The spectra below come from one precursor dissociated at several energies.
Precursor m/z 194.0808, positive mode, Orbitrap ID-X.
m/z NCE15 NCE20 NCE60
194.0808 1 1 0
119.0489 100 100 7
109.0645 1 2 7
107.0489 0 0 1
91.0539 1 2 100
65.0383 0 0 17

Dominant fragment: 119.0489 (C8H7O+) at low energy, 91.0539 (C7H7+) at high energy.
{"adduct": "[M+H]+", "fragments": "119.0489 C8H7O+; 91.0539 C7H7+", "formula": "C10H11NO3", "class": "Benzene and substituted derivatives / Benzoic acids and derivatives", "smiles": "O=C(NCC(=O)O)c1ccccc1C", "name": "2-Methylhippuric acid"}
